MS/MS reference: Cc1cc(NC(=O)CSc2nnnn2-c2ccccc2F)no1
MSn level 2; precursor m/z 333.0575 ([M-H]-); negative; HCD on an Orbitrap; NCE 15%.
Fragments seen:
(42.0092 0.430)|(72.9748 0.153)|(135.0357 1.000)|(200.0822 0.046)|(242.0383 0.178)|(270.0333 0.045)|(290.0396 0.389)
